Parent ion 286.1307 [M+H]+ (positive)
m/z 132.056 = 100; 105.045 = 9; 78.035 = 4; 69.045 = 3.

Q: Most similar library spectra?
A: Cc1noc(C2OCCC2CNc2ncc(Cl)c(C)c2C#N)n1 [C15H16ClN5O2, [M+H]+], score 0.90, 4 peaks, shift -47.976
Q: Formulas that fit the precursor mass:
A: C14H15N5O2 (+3.0 ppm), C9H16ClN9 (+6.0 ppm), C9H15F4N5O (+7.5 ppm), C11H21F2NO3S (+8.4 ppm); 22 CHNOPSFCl formulas within 10 ppm
Q: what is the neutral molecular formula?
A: C14H15N5O2
Q: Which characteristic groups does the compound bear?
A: nitrile; pyridine
Q: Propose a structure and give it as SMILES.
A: Cc1noc(C2OCCC2CNc2cnccc2C#N)n1
Q: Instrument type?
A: Bruker timsTOF Pro 2
Q: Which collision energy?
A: 40 eV
Q: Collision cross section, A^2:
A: 165.2
